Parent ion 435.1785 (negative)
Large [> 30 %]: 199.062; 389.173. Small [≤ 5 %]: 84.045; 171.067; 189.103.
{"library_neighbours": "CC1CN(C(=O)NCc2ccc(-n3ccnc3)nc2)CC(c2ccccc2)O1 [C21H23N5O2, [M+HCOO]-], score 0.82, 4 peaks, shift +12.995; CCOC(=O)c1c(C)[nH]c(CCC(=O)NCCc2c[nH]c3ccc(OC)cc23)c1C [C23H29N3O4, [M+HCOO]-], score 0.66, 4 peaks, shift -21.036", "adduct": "[M+HCOO]-", "candidate_formulas": "C21H22N6O2 (-0.3 ppm), C12H24FN10O2P (-0.6 ppm), C18H31O7P (-1.1 ppm), C16H23ClN10 (+1.9 ppm), C11H28F2N8OS2 (+1.9 ppm); 56 CHNOPSFCl formulas within 5 ppm", "formula": "C21H22N6O2", "fragments": "389.173 C21H21N6O2-; 199.062 C10H7N4O-; 189.103 C11H13N2O-", "smiles": "O=C(NCc1ccc(-n2ccnc2)nc1)Nc1ccc(CN2CCCC2=O)cc1", "instrument": "Orbitrap ID-X", "collision_energy": "15% (normalized)"}
